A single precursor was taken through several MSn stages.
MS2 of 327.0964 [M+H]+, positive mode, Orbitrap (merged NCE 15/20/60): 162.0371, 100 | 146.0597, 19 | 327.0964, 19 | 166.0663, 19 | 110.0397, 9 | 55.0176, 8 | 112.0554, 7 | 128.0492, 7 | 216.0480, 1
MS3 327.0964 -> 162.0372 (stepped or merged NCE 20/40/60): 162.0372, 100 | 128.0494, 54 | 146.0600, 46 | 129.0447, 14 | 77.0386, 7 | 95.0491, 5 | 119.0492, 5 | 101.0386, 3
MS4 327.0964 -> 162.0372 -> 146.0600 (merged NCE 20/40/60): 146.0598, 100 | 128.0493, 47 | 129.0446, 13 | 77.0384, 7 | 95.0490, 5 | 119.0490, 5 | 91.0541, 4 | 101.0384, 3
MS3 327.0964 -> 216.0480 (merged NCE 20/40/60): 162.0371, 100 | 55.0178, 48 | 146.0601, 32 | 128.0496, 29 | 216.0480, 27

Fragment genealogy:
C18H16FN2OS+ -(C9H8FNO)-> C9H8NS+
C18H16FN2OS+ -(C6H6FN)-> C12H10NOS+
1. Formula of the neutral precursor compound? C18H15FN2OS
2. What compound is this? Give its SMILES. O=C(CCSc1ccc2ccccc2n1)Nc1ccc(F)cc1
